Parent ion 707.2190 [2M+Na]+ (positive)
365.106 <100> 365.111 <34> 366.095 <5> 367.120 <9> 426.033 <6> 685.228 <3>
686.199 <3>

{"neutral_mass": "342.1150", "formula": "C17H18N4O2S", "precursor_ion": "C34H36N8NaO4S2+", "rdbe": "11", "instrument": "Bruker timsTOF Pro 2", "collision_energy": "20 eV", "ccs": "235.3"}
